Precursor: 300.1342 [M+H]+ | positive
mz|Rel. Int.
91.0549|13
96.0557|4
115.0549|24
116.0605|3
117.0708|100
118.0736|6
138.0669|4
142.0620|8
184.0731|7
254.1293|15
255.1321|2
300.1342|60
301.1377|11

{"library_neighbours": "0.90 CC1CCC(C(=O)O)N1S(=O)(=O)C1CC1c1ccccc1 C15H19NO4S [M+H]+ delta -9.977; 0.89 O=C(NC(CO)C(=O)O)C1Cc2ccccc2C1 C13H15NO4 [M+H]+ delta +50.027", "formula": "C16H17N3O3", "fragments": "254.1293 C15H16N3O+, 117.0708 C9H9+, 115.0549 C9H7+", "neutral_losses": "CH2O2 (formic acid (or H2O + CO)) to 254.1293", "smiles": "O=C(O)Cn1cc(NC(=O)CC2CCc3ccccc32)cn1", "name": "2-{4-[2-(2,3-dihydro-1H-inden-1-yl)acetamido]-1H-pyrazol-1-yl}acetic acid", "instrument": "Bruker timsTOF Pro 2", "collision_energy": "stepped 20/40/60 eV", "ccs": "172.5"}
